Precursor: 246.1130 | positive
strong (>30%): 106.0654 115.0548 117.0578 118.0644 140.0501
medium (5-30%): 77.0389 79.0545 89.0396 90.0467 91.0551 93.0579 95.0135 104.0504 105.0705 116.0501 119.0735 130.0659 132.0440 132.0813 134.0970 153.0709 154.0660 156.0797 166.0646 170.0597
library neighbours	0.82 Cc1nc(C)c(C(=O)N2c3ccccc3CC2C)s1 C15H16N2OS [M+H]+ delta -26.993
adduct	[M+H]+
formula	C14H15NO3
diagnostic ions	91.0551 = benzyl/tropylium, 77.0389 = phenyl
name	1-(3-methyl-2,3-dihydro-1H-indole-1-carbonyl)cyclopropane-1-carboxylic acid
smiles	CC1CN(C(=O)C2(C(=O)O)CC2)c2ccccc21
instrument	Bruker timsTOF Pro 2
collision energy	60 eV
ccs	152.4
